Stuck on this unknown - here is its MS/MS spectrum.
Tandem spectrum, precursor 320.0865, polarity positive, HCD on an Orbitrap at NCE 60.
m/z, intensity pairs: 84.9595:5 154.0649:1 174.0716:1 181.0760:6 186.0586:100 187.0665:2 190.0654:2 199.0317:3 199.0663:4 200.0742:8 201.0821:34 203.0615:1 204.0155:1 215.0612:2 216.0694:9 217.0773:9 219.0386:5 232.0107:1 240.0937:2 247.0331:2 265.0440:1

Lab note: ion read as [M+H]+, so M = 320.0865 - 1.0073 = 319.0792 Da.
31 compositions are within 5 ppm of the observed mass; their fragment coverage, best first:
C15H14FN3O2S +0.5 ppm, 98%
C13H19FNO3PS -4.7 ppm, 95%
C16H18NO2PS -1.1 ppm, 93%
Rather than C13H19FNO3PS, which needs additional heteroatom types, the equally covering C15H14FN3O2S is selected (+0.5 ppm, RDBE 10).
Going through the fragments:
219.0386 C11H8FN2S+, loss of C4H7NO2
201.0821 C12H10FN2+, loss of C3H5NO2S
199.0663 C12H8FN2+, loss of C3H7NO2S
181.0760 C12H9N2+, loss of C3H6FNO2S
Top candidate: 3-ETHYL-4-(4-FLUORO-3-METHYLPHENYL)-4H-PYRIDO[2,3-E][1,2,4]THIADIAZINE 1,1-DIOXIDE, C15H14FN3O2S, SMILES CCC1=NS(=O)(=O)c2cccnc2N1c1ccc(F)c(C)c1
